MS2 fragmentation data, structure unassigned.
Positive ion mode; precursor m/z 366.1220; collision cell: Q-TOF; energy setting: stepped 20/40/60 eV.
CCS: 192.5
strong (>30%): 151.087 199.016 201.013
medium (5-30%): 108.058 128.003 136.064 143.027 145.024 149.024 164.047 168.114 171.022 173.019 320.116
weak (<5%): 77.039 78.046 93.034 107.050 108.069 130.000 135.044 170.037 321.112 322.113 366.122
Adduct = [M+H]+
Formula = C17H20ClN3O4
Smiles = COc1ccc(C(NC(=O)c2cc(C(C)C)n(C)n2)C(=O)O)cc1Cl
